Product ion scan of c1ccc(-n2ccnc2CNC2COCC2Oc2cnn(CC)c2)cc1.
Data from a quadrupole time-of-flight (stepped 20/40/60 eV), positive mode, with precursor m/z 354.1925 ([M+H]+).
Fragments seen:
strong (>30%): 157.077
medium (5-30%): 103.055 130.066 145.077 156.069 354.193
weak (<5%): 116.050
